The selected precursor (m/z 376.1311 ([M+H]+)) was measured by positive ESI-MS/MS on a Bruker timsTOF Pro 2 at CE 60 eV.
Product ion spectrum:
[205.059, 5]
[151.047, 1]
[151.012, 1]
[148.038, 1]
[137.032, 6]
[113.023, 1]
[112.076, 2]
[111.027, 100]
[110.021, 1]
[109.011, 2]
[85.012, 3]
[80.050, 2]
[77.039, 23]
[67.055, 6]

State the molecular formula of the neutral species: C16H20F3N3O2S. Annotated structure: COC1(c2nc(CC(F)(F)F)no2)CCN(CCc2cccs2)CC1. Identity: 4-methoxy-1-[2-(thiophen-2-yl)ethyl]-4-[3-(2,2,2-trifluoroethyl)-1,2,4-oxadiazol-5-yl]piperidine.
